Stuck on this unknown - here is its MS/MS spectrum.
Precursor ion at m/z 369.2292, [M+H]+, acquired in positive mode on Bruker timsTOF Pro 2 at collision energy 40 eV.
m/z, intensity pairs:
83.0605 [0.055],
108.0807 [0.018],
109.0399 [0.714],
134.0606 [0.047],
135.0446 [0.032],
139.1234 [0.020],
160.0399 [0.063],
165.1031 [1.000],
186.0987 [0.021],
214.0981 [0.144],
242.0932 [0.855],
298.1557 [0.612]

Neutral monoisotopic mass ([M+H]+): 369.2292 - 1.0073 = 368.2219 Da
Of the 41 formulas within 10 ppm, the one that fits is C21H28N4O2 (+1.9 ppm, RDBE 10).
Formulas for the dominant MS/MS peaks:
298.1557 C17H20N3O2+, loss of C4H9N
242.0932 C13H12N3O2+, loss of C8H17N
214.0981 C12H12N3O+, loss of C9H17NO
165.1031 C9H13N2O+, loss of C12H16N2O
160.0399 C9H6NO2+, loss of C12H23N3
109.0399 C5H5N2O+, loss of C16H24N2O
83.0605 C4H7N2+, loss of C17H22N2O2
The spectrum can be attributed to 1-(butan-2-yl)-N-{5-[(cyclopropylmethyl)carbamoyl]-2-methylphenyl}-5-methyl-1H-pyrazole-4-carboxamide, C21H28N4O2, CCC(C)n1ncc(C(=O)Nc2cc(C(=O)NCC3CC3)ccc2C)c1C.
Alternative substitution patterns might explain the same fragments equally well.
